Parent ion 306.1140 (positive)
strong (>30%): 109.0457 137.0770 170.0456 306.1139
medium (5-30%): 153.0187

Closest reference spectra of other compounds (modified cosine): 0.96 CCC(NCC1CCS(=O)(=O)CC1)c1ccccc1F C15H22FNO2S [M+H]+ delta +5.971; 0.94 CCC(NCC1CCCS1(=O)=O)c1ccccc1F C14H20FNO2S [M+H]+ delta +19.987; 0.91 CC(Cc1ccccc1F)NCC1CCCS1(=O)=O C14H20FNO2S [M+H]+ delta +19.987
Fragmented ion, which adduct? [M+H]+
Top-ranked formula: C16H16FNO4
Which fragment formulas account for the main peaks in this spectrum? 170.0456 C7H8NO4+, 137.0770 C9H10F+, 109.0457 C7H6F+
Anyone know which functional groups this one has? ester, amide, methoxy, benzene ring, furan, aryl fluoride
Assigned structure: COC(=O)c1coc(C(=O)NC(C)Cc2ccc(F)cc2)c1
Which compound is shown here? methyl 5-{[1-(4-fluorophenyl)propan-2-yl]carbamoyl}furan-3-carboxylate
Instrument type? Bruker timsTOF Pro 2
CE: 20 eV
CCS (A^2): 170.3
